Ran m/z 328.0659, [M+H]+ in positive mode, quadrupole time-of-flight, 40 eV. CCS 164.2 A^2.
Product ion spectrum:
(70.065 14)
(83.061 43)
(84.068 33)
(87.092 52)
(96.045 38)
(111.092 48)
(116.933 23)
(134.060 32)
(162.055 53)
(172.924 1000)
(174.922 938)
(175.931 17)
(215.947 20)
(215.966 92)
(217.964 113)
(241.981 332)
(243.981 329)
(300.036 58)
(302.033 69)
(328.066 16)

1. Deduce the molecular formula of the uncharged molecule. C13H18BrN3O2
2. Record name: 1-[1-(5-bromofuran-2-carbonyl)pyrrolidin-3-yl]piperazine
3. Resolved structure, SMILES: O=C(c1ccc(Br)o1)N1CCC(N2CCNCC2)C1
